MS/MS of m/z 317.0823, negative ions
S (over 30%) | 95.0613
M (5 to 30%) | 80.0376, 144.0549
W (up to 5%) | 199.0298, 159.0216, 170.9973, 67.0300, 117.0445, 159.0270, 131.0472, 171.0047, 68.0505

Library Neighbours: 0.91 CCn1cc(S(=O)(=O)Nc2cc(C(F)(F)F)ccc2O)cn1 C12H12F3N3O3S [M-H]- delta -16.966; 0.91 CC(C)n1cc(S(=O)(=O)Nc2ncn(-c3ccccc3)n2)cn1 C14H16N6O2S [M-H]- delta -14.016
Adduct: [M-H]-
Candidate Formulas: C11H8F2N10 (-1.8 ppm), C15H15ClN4O2 (+3.8 ppm), C10H21ClFN2O4P (-4.9 ppm); 73 CHNOPSFCl formulas within 10 ppm
Formula: C15H15ClN4O2
Smiles: n1cnc(C(=O)N(C)C2CCOC2c2cccnc2)c(Cl)c1
Instrument: Bruker timsTOF Pro 2
Collision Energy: 60 eV
Ccs: 176.4
